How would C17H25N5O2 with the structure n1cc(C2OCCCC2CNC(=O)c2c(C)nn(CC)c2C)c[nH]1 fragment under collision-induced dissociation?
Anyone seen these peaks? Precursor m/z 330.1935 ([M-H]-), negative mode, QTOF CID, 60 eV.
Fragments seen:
strong (>30%): 106.054
medium (5-30%): 151.088 149.072 105.046
